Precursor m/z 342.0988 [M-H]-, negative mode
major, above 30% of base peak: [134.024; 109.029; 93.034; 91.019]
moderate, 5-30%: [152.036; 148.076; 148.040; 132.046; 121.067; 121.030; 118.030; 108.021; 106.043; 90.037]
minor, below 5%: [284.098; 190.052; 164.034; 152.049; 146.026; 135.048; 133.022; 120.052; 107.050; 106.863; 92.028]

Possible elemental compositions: C18H17NO6 (+1.4 ppm), C11H15ClFN9O (-3.3 ppm), C9H20ClFN7O2P (-8.1 ppm), C12H21ClF2N3O2P (+9.6 ppm); 73 CHNOPSFCl formulas within 10 ppm. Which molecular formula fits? C18H17NO6. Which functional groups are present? carboxylic acid, amide, benzene ring. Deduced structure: c12cccc(C(=O)NCCc3ccc(OCC(=O)O)cc3)c1OCO2. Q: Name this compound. 2-(4-{2-[(1,3-dioxaindan-4-yl)formamido]ethyl}phenoxy)acetic acid. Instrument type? Bruker timsTOF Pro 2. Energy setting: 60 eV. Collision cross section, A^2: 178.3.
